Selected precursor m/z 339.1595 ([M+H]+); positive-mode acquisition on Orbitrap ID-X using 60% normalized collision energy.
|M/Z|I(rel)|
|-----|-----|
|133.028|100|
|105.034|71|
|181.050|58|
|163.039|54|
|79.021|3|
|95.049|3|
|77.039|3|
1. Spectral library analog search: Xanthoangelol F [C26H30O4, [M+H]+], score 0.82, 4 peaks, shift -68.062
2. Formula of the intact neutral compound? C21H22O4
3. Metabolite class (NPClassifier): Shikimates and Phenylpropanoids / Flavonoids / Chalcones
4. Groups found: ketone; phenol; methoxy; benzene ring; prenyl
5. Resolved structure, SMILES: COc1ccc(C(=O)C=Cc2ccc(O)cc2)c(O)c1CC=C(C)C
6. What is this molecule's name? 4-Hydroxyderricin
7. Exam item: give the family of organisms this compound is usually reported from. Apiaceae
